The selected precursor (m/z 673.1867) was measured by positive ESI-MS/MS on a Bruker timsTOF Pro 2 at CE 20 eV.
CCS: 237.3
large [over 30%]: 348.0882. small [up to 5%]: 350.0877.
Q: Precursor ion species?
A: [2M+Na]+
Q: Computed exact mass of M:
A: 325.0984
Q: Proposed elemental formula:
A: C15H19NO5S
Q: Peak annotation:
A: 348.0882 C15H19NNaO5S+
